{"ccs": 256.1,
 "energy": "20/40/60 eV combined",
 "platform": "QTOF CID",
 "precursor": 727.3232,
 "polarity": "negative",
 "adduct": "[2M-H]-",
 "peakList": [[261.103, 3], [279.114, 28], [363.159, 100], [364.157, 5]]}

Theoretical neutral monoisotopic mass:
364.1648
Q: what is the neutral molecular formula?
C19H20N6O2
Best-matching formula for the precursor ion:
C38H39N12O4-
Annotated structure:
Cc1ccc(C(=O)NC(C)c2nnnn2C)cc1NC(=O)c1ccccc1
